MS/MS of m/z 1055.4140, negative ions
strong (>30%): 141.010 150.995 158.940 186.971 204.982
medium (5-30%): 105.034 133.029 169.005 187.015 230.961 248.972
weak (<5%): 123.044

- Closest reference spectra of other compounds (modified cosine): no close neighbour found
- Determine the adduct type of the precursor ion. [M-H]-
- Elemental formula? C52H74Cl2O18
- Name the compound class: Phenylpropanoids and polyketides > Macrolides and analogues
- Functional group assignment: ester; lactone; phenol; alcohol; methoxy; benzene ring; aryl chloride
- What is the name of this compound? Fidaxomicin
- Structure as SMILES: CCc1c(Cl)c(O)c(Cl)c(O)c1C(=O)OC1C(C)OC(OCC2=CC=CCC(O)C(C)=CC(CC)C(OC3OC(C)(C)C(OC(=O)C(C)C)C(O)C3O)C(C)=CC(C)=CCC(C(C)O)OC2=O)C(OC)C1O
- Reported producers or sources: Dactylosporangium aurantiacum, Actinoplanes deccanensis
- Which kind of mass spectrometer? Orbitrap ID-X
- CE: NCE 60%
